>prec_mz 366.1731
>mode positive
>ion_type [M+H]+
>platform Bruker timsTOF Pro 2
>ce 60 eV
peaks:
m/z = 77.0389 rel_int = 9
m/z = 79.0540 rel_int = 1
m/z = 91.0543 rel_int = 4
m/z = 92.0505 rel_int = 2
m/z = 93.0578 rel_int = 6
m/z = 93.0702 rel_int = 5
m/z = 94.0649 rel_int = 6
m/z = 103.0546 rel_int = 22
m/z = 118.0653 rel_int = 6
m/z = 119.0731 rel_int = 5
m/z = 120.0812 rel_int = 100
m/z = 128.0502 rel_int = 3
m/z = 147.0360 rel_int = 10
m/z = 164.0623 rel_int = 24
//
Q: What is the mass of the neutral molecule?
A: 365.1652
Q: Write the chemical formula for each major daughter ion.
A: 164.0623 C8H7FN3+, 120.0812 C8H10N+, 103.0546 C8H7+
Q: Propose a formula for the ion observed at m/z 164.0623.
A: C8H7FN3+
Q: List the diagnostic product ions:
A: 91.0543 = benzyl/tropylium, 77.0389 = phenyl
Q: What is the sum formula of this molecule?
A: C20H20FN5O
Q: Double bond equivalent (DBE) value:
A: 13
Q: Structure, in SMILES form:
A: CC(Nc1ncnc2c(F)cccc12)c1ccc(NC(=O)NC2CC2)cc1
Q: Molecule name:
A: 3-cyclopropyl-1-(4-{1-[(8-fluoroquinazolin-4-yl)amino]ethyl}phenyl)urea
